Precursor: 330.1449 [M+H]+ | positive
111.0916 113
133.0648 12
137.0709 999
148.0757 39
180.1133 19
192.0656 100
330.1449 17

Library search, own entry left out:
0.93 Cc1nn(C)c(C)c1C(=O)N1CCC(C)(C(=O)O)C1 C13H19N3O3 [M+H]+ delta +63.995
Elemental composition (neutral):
C17H19N3O4
Identify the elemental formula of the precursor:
C17H20N3O4+
Suggested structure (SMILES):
Cc1nn(C)c(C)c1C(=O)N1CCOc2ccccc2C1C(=O)O
Instrument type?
Orbitrap ID-X
Energy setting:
30% (normalized)
